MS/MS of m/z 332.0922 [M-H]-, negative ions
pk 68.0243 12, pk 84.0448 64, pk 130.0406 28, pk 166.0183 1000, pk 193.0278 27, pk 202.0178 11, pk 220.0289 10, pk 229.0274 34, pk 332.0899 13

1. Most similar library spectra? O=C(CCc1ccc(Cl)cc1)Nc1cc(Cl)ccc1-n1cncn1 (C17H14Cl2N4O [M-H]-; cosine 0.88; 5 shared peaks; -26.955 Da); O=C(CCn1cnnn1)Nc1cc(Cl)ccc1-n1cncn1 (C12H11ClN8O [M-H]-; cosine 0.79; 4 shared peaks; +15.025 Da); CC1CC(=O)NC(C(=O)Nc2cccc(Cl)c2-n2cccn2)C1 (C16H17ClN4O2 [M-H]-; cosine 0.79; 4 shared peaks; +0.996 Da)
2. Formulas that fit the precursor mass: C7H18Cl2FN9O (-0.2 ppm), C15H16ClN5O2 (+0.7 ppm), C14H16N5O3P (+1.2 ppm), C18H17F2NOS (-1.2 ppm), C12H22ClF2NO3S (+5.3 ppm); 72 CHNOPSFCl formulas within 10 ppm
3. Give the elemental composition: C15H16ClN5O2
4. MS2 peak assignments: 229.0274 C11H6ClN4-, 84.0448 C4H6NO-
5. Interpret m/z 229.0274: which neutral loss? C4H9NO2
6. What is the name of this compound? N-[5-chloro-2-(1H-1,2,4-triazol-1-yl)phenyl]-3-(2-oxopyrrolidin-1-yl)propanamide
7. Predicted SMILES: O=C(CCN1CCCC1=O)Nc1cc(Cl)ccc1-n1cncn1
8. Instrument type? Bruker timsTOF Pro 2
9. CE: 40 eV
10. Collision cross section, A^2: 187.4
